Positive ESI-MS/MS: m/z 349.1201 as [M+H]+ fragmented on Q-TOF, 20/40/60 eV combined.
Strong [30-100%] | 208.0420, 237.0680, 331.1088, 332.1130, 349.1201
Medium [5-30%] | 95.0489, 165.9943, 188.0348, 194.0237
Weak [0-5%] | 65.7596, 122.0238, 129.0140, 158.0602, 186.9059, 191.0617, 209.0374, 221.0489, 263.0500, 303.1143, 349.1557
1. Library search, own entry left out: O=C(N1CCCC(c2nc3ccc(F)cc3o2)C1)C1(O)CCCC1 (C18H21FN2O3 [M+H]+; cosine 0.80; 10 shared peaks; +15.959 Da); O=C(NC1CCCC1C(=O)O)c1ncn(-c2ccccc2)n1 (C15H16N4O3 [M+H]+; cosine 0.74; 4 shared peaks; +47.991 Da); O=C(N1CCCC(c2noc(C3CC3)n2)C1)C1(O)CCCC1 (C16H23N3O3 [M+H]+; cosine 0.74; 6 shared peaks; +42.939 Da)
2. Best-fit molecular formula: C15H19F3N2O2S
3. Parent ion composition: C15H20F3N2O2S+
4. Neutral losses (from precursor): H2O (water) to 331.1088
5. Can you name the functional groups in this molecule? amide; alcohol; piperidine; thiazole; trifluoromethyl
6. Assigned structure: O=C(N1CCCC(c2nc(C(F)(F)F)cs2)C1)C1(O)CCCC1
